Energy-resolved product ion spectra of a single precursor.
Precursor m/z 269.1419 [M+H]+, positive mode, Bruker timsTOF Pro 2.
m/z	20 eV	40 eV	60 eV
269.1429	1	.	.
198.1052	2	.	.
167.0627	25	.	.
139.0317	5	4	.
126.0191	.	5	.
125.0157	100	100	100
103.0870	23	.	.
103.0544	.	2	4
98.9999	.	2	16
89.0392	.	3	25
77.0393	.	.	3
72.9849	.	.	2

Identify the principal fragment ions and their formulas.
167.0627 C10H12Cl+; 125.0157 C7H6Cl+; 103.0870 C4H11N2O+; 89.0392 C7H5+
Neutral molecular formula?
C14H21ClN2O
Suggested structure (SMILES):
CC(N)C(=O)N(C)C(c1ccccc1Cl)C(C)C
